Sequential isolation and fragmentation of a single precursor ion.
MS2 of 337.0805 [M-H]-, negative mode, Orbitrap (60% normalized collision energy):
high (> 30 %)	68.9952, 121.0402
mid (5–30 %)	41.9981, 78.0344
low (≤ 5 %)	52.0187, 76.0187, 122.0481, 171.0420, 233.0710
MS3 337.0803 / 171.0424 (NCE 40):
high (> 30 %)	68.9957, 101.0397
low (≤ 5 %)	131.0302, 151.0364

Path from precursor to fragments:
C16H12F3N2O3-, minus C7H6N2O3 gives C9H6F3-
formula	C16H13F3N2O3
smiles	O=C(O)c1ccc(C(=O)NC(CC(F)(F)F)c2ccccc2)nc1
